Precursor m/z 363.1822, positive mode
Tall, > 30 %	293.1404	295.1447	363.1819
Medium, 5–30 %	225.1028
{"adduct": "[M+H]+", "candidate_formulas": "C18H31FO2S2 (-0.1 ppm), C21H22N4O2 (+1.8 ppm), C11H23FN10OS (-3.3 ppm), C15H27ClN4O4 (+7.8 ppm), C9H19F5N10 (+9.6 ppm); 67 CHNOPSFCl formulas within 10 ppm", "formula": "C21H22N4O2", "precursor_ion": "C21H23N4O2+", "fragments": "295.1447 C18H19N2O2+; 293.1404 C17H17N4O+; 225.1028 C14H13N2O+", "groups": "amide, benzene ring, pyrazole", "smiles": "CC(C)C(=O)Nc1ccc(NC(=O)c2ccc(Cn3cccn3)cc2)cc1", "instrument": "Bruker timsTOF Pro 2", "collision_energy": "20 eV", "ccs": "183.0"}
